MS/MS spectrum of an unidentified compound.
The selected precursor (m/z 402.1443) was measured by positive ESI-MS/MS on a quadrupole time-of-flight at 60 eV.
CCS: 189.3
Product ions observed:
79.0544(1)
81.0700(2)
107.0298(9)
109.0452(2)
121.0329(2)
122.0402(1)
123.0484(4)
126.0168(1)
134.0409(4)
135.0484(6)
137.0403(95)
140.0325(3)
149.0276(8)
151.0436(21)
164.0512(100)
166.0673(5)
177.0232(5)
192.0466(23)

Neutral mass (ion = [M+H]+): 402.1443 - 1.0073 = 401.1370 Da.
Accurate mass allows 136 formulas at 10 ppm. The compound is C18H19F4N3O3 (+1.9 ppm, 9 rings plus double bonds).
Peak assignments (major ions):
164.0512 C9H7FNO+, loss of C9H13F3N2O2
149.0276 C8H4FNO+, loss of C10H16F3N2O2
140.0325 C4H5F3NO+, loss of C14H15FN2O2
135.0484 C8H6FN+, loss of C10H14F3N2O3
134.0409 C5H6F2NO+, loss of C13H14F2N2O2
123.0484 C7H6FN+, loss of C11H14F3N2O3
Bond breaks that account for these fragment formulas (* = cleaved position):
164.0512 *c1cc2c(OC)ccc(F)c2[nH]1
149.0276 *Oc1ccc(F)c2[nH]c(*)cc12
135.0484 *c1cc2c(*)ccc(F)c2[nH]1
Our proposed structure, c1(F)ccc(OC)c2cc(C(=O)NCC3CCN(C(=O)C(F)(F)F)CC3)[nH]c12, matches the formula C18H19F4N3O3.
